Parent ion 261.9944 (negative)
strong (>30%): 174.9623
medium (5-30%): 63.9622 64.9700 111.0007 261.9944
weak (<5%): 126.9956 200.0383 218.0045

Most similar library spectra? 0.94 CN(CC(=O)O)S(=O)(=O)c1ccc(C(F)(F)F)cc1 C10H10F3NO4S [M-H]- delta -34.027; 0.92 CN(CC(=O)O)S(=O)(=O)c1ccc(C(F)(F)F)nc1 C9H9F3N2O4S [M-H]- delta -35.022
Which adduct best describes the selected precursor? [M-H]-
Monoisotopic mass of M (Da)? 263.0019
Formula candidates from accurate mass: C12H7Cl2N3 (-0.1 ppm), C6H12F2NO2PS2 (+0.6 ppm), C9H10ClNO4S (-0.9 ppm), C6H4F2N5O3P (-1.2 ppm), C6H8ClF2NO6 (+3.3 ppm); 19 CHNOPSFCl formulas within 5 ppm
Molecular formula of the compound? C9H10ClNO4S
For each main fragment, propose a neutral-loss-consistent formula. 174.9623 C6H4ClO2S-; 111.0007 C6H4Cl-; 64.9700 HO2S-; 63.9622 O2S-
Which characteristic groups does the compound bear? carboxylic acid, sulfonamide, benzene ring, aryl chloride
Proposed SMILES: CN(C)S(=O)(=O)c1ccc(C(=O)O)cc1Cl
MS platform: Orbitrap ID-X
Collision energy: stepped or merged NCE 20/30/60
